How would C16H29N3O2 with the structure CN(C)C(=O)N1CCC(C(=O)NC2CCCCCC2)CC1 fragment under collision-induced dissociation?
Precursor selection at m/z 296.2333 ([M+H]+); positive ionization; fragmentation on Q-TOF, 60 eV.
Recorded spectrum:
mz,intensity,formula
67.0547,4,C5H7+
69.0707,5,C5H9+
72.0452,58,C3H6NO+
77.0386,7,C6H5+
82.0657,6,C5H8N+
84.0451,4,C4H6NO+
84.0817,77,C5H10N+
93.0575,5,C6H7N+
94.0657,39,C6H8N+
97.1018,5,C7H13+
110.0612,9,C6H8NO+
111.0919,4,C6H11N2+
112.0764,100,C6H10NO+
